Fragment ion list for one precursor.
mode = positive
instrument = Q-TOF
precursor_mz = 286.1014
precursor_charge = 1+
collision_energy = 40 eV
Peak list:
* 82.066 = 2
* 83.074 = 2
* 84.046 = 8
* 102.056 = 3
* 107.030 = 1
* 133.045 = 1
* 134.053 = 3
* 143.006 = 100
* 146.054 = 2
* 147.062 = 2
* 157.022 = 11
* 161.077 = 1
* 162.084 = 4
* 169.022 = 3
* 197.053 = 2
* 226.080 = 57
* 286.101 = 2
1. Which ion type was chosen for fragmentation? [M+H]+
2. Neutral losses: C2H4O2 (acetic acid) to 226.080
3. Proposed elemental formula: C14H17ClFNO2
4. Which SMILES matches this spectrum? N1(CCC(=O)O)CCCC1Cc1c(F)cccc1Cl
